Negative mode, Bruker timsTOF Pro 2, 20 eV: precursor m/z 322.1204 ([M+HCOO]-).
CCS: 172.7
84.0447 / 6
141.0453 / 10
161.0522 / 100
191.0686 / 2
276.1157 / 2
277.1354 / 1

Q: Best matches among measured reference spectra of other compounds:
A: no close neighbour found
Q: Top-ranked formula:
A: C14H16FN3O2
Q: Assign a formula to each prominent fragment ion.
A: 161.0522 C9H6FN2-; 141.0453 C9H5N2-; 84.0447 C4H6NO-
Q: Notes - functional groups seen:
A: amide; tertiary amine; nitrile; benzene ring; morpholine; aryl fluoride
Q: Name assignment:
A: (2R,3S)-4-[(4-cyano-3-fluorophenyl)methyl]-2-methylmorpholine-3-carboxamide
Q: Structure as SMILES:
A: CC1OCCN(Cc2ccc(C#N)c(F)c2)C1C(N)=O
